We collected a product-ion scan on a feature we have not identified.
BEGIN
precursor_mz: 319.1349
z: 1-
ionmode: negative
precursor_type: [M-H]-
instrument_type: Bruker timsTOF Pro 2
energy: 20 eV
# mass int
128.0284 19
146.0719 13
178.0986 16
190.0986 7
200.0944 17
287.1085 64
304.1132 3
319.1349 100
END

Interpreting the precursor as [M-H]- gives M = 319.1349 + 1.0073, i.e. 320.1422 Da.
42 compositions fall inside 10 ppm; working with C14H20N6OS (+0.8 ppm; RDBE 8).
Interpretation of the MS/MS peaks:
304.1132 C13H16N6OS-, loss of a methyl radical (CH3)
287.1085 C13H15N6S-, loss of methanol (CH4O)
190.0986 C10H12N3O-, loss of C4H7N3S
178.0986 C9H12N3O-, loss of C5H7N3S
146.0719 C8H8N3-, loss of C6H11N3OS
128.0284 C4H6N3S-, loss of C10H13N3O
Assign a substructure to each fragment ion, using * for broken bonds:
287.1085 *C1CC(c2nc(C3CC3)n[nH]2)N(c2nc(CC)ns2)C1
190.0986 *CC(CC(*)c1nc(C2CC2)n[nH]1)OC
178.0986 *C(CC(*)c1nc(C2CC2)n[nH]1)OC
128.0284 *N(*)c1nc(CC)ns1
So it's CCc1nsc(N2CC(OC)CC2c2nc(C3CC3)n[nH]2)n1, which fits C14H20N6OS.
